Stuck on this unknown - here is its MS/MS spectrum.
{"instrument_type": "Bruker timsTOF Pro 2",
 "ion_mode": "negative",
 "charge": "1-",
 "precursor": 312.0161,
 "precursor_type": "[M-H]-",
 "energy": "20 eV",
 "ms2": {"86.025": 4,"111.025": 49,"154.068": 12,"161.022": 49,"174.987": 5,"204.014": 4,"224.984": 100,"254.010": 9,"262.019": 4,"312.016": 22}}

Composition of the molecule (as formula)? C10H10F3NO5S
Any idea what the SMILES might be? c1(OC(F)F)ccc(F)cc1S(=O)(=O)N(C)CC(=O)O
